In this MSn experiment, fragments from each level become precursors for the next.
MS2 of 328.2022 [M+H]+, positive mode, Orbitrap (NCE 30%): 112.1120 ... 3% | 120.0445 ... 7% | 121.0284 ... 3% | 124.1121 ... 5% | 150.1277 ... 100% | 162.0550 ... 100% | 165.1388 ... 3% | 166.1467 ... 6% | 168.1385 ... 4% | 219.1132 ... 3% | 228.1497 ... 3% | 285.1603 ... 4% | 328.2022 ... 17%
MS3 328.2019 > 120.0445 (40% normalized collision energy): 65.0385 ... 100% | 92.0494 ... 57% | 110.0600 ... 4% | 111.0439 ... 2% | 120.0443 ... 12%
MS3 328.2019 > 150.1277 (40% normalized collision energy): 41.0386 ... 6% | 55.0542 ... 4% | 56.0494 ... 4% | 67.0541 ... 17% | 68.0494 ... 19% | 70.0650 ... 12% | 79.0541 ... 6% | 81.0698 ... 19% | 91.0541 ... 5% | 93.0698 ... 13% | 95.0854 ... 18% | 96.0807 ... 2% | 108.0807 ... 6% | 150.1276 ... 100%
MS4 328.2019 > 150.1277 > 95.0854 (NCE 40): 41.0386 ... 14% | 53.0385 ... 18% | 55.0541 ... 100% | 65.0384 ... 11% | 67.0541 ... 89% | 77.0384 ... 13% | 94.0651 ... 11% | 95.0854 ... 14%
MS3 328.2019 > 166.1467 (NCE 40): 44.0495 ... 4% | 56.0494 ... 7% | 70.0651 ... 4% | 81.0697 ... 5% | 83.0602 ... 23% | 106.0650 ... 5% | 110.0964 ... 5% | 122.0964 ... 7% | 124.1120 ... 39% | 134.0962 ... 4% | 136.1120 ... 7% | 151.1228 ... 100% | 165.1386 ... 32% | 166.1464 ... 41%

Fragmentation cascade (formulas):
C19H26N3O2+ -(C12H20N2O)-> C7H6NO+
C19H26N3O2+ -(C9H10N2O2)-> C10H16N+ -(C3H5N)-> C7H11+
C19H26N3O2+ -(C9H8NO2)-> C10H18N2+
1. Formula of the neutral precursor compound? C19H25N3O2
2. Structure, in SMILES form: CC(=O)Nc1ccc(C(=O)N2CC(N3CC4CCCC4C3)C2)cc1
